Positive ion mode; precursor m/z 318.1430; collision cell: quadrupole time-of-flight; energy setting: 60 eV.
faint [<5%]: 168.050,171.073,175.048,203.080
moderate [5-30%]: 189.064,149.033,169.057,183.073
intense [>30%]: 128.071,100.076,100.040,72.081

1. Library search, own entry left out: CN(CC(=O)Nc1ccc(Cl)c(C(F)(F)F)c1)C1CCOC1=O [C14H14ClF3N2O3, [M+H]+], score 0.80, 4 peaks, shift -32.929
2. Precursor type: [M+H]+
3. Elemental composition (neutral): C14H18F3N3O2
4. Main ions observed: 189.064 C8H8F3N2+; 183.073 C9H9F2N2+; 169.057 C8H7F2N2+; 149.033 C5H4F3N2+; 128.071 C6H10NO2+; 100.076 C5H10NO+; 100.040 C4H6NO2+; 72.081 C4H10N+
5. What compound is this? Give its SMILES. CN(CC1CCc2nc(C(F)(F)F)cn2C1)C1CCOC1=O
